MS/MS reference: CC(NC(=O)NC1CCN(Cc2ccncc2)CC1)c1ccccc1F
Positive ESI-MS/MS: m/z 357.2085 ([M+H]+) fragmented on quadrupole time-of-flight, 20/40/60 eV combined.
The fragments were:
mz = 92.050, 103.055, 123.061, 175.124, 192.150, 218.130, 357.209
height = 209, 87, 128, 985, 186, 1000, 655
ann = -, -, C8H8F+, -, -, C12H16N3O+, C20H26FN4O+
Collision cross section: 185.7
